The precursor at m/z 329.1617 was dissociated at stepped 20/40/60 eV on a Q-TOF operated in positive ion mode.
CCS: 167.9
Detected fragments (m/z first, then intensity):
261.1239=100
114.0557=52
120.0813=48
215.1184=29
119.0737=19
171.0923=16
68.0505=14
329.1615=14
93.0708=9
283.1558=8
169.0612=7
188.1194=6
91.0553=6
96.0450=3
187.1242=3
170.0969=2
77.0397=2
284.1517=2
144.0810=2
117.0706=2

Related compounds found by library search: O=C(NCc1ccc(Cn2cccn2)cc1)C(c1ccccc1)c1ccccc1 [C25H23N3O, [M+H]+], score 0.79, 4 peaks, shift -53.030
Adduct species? [M+H]+
If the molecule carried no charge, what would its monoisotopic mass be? 328.1535
Deduce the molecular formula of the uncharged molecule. C17H20N4O3
Fragment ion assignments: 261.1239 C14H17N2O3+, 120.0813 C8H10N+, 114.0557 C5H8NO2+
Informative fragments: 91.0553 = benzyl/tropylium
Groups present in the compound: carboxylic acid, amide, secondary amine, benzene ring, pyrrolidine, pyrazole
SMILES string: c1cc(CNC(=O)C2CCC(C(=O)O)N2)ccc1Cn1cccn1
